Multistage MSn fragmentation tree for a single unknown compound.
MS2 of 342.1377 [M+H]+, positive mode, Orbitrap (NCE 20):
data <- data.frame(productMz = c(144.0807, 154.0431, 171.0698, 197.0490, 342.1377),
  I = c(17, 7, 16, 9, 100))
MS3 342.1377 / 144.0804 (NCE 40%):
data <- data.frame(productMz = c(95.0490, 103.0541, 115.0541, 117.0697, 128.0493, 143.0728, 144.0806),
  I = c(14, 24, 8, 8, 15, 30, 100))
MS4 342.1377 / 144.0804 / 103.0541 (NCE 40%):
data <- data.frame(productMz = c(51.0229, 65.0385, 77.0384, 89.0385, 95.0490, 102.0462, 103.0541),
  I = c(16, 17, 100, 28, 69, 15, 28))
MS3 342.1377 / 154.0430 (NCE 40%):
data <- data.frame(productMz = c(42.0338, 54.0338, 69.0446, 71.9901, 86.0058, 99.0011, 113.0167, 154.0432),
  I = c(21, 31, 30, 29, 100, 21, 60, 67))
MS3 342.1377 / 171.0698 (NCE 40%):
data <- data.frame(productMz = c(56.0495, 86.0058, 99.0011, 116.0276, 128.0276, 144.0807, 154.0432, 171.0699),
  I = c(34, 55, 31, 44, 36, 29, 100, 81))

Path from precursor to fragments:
C17H20N5OS+, minus C7H10N4OS gives C10H10N+, minus C2H3N gives C8H7+
C17H20N5OS+, minus C11H12N2O gives C6H8N3S+
C17H20N5OS+, minus C11H9NO gives C6H11N4S+
Candidate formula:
C17H19N5OS
Exam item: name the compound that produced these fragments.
N-[1-(5-methyl-1,3,4-thiadiazol-2-yl)azetidin-3-yl]-2-(1-methyl-1H-indol-3-yl)acetamide
What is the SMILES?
c1ccc2c(CC(=O)NC3CN(c4nnc(C)s4)C3)cn(C)c2c1
